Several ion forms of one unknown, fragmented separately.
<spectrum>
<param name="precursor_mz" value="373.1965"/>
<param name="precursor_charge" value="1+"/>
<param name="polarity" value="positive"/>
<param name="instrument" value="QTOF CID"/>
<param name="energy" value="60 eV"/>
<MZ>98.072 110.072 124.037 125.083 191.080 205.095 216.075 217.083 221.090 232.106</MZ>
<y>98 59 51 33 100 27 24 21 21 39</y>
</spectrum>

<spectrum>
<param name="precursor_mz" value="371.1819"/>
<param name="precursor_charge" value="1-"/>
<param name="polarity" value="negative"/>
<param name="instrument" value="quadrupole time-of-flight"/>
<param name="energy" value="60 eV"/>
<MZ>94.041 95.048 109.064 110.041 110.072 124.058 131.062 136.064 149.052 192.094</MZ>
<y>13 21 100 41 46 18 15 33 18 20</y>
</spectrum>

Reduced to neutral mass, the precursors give 372.1892 from 373.1965 as [M+H]+; 372.1892 from 371.1819 as [M-H]-.
{"formula": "C16H23F3N6O", "fragments": "from the [M-H]- precursor, 149.052 C8H6FN2-, 131.062 C8H7N2-, 110.072 C5H8N3-, 94.041 C4H4N3-", "smiles": "CCc1nc(CN2CCOCC2c2c(C)nn(CC(F)(F)F)c2C)n[nH]1"}
